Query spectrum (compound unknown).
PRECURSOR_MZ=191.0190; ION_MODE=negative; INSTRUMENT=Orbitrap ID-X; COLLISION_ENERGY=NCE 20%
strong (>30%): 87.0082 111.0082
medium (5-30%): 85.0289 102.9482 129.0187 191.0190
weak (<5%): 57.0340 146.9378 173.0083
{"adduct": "[M-H]-", "fragments": "129.0187 C5H5O4-; 111.0082 C5H3O3-; 87.0082 C3H3O3-; 85.0289 C4H5O2-; 57.0340 C3H5O-", "formula": "C6H8O7", "class": "Carboxylic acids and derivatives / Tricarboxylic acids and derivatives", "np_class": "Fatty acids; Fatty Acids and Conjugates; Hydroxy fatty acids", "groups": "carboxylic acid; alcohol", "smiles": "OC(=O)CC(O)(CC(=O)O)C(=O)O", "name": "citric acid", "reported_from": "Caenorhabditis elegans, Aronia melanocarpa and 18 more"}
